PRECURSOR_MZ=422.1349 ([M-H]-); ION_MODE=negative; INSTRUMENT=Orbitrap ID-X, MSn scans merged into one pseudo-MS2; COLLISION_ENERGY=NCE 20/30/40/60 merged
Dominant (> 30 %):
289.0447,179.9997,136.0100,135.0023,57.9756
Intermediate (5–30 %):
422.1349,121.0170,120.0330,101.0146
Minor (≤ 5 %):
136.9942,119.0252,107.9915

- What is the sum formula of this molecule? C23H22FN3O2S
- For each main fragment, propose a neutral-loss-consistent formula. 179.9997 C7H4N2O2S-; 136.0100 C6H4N2S-; 135.0023 C6H3N2S-
- Structural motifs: amide; thioether; benzene ring; pyrimidine; aryl fluoride
- Which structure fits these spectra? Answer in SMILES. Cc1[nH]c(SCc2ccccc2F)nc(=O)c1CC(=O)N1CCc2ccccc2C1
